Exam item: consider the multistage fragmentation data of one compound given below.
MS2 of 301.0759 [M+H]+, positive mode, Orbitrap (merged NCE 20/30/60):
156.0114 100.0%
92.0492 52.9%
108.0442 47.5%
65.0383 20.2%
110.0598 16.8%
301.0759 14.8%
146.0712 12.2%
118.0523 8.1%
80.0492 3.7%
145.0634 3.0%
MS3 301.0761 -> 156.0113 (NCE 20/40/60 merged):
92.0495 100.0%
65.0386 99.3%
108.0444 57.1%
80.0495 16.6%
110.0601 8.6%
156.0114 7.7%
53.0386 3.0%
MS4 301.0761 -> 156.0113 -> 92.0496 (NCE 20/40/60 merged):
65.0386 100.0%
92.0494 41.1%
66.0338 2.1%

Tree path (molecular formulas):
C14H13N4O2S+ -(C8H7N3)-> C6H6NO2S+ -(O2S)-> C6H6N+
FORMULA	C14H12N4O2S
SMILES	O=S(=O)(Nc1cnc2ccccc2n1)c1ccc(N)cc1
NAME	sulfaquinoxaline
